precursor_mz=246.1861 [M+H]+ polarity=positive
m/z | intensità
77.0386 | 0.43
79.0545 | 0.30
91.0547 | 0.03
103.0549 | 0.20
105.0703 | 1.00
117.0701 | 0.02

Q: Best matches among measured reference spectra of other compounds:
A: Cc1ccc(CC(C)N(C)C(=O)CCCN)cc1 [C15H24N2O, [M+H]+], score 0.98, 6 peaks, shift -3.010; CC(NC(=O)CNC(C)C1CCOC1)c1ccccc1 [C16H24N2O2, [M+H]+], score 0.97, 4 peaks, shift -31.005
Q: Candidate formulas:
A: C13H24FNO2 (-1.2 ppm), C16H23NO (+3.5 ppm), C9H20FN7 (+9.8 ppm)
Q: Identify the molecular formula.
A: C16H23NO
Q: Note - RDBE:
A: 6
Q: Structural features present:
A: alcohol, secondary amine, benzene ring
Q: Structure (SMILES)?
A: CCC(NC1C=CC(CO)C1)c1ccc(C)cc1
Q: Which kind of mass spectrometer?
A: Bruker timsTOF Pro 2
Q: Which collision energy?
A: 60 eV
Q: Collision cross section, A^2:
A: 159.2
